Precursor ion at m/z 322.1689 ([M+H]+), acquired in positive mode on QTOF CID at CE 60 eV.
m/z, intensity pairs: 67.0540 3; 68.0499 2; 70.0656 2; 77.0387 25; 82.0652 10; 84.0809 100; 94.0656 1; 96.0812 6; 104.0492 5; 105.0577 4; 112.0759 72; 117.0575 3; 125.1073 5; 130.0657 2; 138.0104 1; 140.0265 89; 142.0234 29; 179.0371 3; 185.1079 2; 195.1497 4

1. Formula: C17H24ClN3O
2. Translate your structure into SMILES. O=C(CNc1ccccc1Cl)N1CCCC1CN1CCCC1
